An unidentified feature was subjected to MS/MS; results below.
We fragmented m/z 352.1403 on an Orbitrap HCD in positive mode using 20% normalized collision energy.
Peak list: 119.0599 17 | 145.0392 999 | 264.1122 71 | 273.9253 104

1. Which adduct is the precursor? [M+H]+
2. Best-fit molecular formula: C18H17N5O3
3. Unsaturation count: 13
4. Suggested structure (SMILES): COC(=O)C(Cc1ccccc1)NC(=O)c1cccc(-n2cnnn2)c1
